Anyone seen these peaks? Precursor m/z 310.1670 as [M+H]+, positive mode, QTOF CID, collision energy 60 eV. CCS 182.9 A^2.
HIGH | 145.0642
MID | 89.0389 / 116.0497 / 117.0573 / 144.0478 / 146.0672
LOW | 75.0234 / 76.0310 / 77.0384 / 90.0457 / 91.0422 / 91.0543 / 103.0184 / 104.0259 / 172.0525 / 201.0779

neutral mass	309.1590
fragments	201.0779 C10H9N4O+, 172.0525 C9H6N3O+, 103.0184 C7H3O+, 91.0543 C7H7+, 89.0389 C7H5+
formula	C17H19N5O
groups	amide; nitrile; benzene ring
smiles	n1nccn1-c1ccc(C(=O)N(CCC#N)C(C)C2CC2)cc1
